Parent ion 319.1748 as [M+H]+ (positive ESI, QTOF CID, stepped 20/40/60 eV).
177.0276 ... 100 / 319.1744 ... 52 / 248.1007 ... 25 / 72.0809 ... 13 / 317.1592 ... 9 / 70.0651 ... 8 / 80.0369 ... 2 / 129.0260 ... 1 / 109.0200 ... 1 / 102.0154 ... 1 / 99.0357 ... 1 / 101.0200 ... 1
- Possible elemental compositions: C14H21F3N4O (+2.4 ppm), C13H25F3O5 (+6.6 ppm), C7H18F4N10 (+7.3 ppm), C11H22N6O5 (+7.4 ppm), C11H25F3N4OS (-8.2 ppm); 26 CHNOPSFCl formulas within 10 ppm
- Formula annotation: C14H21F3N4O
- Parent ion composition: C14H22F3N4O+
- SMILES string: Cn1nc(C(F)(F)F)cc1C(=O)NCC(C)(C)N1CCCC1
